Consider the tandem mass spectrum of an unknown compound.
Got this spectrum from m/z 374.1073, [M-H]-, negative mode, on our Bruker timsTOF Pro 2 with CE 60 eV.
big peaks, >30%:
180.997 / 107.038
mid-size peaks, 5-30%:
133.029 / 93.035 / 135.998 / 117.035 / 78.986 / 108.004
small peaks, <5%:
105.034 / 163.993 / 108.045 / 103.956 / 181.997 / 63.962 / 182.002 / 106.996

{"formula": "C19H21NO5S", "smiles": "CS(=O)(=O)c1ccccc1C(=O)Nc1cccc(OCC2CCCO2)c1", "name": "2-methanesulfonyl-N-{3-[(oxolan-2-yl)methoxy]phenyl}benzamide"}
